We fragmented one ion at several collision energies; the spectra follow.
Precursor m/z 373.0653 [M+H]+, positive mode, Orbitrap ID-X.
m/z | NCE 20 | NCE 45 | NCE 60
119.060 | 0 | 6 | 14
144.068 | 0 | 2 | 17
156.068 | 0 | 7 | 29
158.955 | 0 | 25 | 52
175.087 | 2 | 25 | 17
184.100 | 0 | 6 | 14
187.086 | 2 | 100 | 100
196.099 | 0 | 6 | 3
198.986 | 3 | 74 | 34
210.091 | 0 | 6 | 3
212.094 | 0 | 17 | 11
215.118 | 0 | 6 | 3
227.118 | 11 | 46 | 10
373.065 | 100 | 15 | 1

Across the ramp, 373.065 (C17H18BrN4O+) is the base peak at the low end and 187.086 (C11H11N2O+) at the high end.
Main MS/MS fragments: 227.118 C14H15N2O+, 212.094 C13H12N2O+, 198.986 C7H8BrN2+, 187.086 C11H11N2O+, 184.100 C12H12N2+, 175.087 C10H11N2O+, 158.955 C4H4BrN2+, 156.068 C10H8N2+
Molecular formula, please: C17H17BrN4O
Candidate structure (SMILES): COc1ccc2nccc(N3CC(Cn4cc(Br)cn4)C3)c2c1
